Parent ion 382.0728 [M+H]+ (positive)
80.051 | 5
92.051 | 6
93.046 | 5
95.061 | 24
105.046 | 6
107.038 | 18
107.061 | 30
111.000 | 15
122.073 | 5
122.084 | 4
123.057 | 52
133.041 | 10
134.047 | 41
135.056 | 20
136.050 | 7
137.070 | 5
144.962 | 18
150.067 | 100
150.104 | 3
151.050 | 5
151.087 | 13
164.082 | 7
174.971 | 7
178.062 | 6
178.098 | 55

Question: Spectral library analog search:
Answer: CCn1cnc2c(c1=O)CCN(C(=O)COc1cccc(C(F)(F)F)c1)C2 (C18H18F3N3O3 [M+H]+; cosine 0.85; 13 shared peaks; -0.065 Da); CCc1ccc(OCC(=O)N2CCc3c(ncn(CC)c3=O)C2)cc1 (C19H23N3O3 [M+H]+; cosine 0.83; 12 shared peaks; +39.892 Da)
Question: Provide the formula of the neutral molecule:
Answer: C17H17Cl2N3O3
Question: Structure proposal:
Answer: CCn1cnc2c(c1=O)CCN(C(=O)COc1cc(Cl)cc(Cl)c1)C2
Question: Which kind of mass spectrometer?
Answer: Bruker timsTOF Pro 2
Question: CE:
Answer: 60 eV
Question: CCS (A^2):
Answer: 177.0
